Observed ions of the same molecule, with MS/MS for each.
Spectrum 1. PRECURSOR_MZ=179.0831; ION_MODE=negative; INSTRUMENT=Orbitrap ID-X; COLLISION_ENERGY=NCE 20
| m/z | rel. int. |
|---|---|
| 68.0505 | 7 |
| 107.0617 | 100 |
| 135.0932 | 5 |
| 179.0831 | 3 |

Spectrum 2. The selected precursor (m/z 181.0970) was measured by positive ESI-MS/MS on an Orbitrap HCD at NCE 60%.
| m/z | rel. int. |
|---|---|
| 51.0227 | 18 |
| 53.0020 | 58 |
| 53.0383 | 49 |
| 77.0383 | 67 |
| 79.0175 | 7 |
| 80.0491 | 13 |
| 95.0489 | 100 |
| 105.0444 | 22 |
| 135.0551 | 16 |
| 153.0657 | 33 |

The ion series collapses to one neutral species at 180.0904 from 179.0831 as [M-H]-, 180.0897 from 181.0970 as [M+H]+.
Formula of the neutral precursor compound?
C9H12N2O2
For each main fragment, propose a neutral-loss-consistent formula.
from the [M-H]- precursor, 135.0932 C8H11N2-; 107.0617 C6H7N2-
Canonical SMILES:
CCn1nc(C2CC2)cc1C(=O)O
